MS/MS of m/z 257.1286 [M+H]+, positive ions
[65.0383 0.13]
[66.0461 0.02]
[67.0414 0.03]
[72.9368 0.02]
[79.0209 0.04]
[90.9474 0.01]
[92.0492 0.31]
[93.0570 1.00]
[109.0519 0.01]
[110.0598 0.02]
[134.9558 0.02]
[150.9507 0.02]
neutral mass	256.1212
candidate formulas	C6H18FN6O2P (+0.1 ppm), C7H18ClFN6O (-0.6 ppm), C15H16N2O2 (+0.6 ppm), C8H16N8S (-2.1 ppm), C10H17ClN6 (+3.9 ppm); 10 CHNOPSFCl formulas within 5 ppm
formula	C15H16N2O2
fragments	93.0570 C6H7N+, 92.0492 C6H6N+, 65.0383 C5H5+
smiles	c1ccc(OCc2cccnc2)cc1NC(=O)CC
instrument	Orbitrap ID-X
collision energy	NCE 60%
